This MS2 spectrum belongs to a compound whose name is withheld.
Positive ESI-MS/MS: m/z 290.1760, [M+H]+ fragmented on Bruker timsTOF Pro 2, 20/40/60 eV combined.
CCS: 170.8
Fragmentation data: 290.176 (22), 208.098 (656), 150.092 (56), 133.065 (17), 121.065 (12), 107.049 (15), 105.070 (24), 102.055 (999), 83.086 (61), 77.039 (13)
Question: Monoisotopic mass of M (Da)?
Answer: 289.1678
Question: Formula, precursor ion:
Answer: C17H24NO3+
Question: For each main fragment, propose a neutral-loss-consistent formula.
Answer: 208.098 C11H14NO3+, 150.092 C9H12NO+, 102.055 C4H8NO2+, 83.086 C6H11+
Question: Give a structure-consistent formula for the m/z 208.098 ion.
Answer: C11H14NO3+
Question: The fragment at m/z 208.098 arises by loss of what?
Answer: C6H10
Question: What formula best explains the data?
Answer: C17H23NO3
Question: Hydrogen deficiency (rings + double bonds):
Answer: 7
Question: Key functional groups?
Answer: amide; benzene ring
Question: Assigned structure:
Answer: O=C(COC1CCCCC1)N1CCOc2ccccc2C1
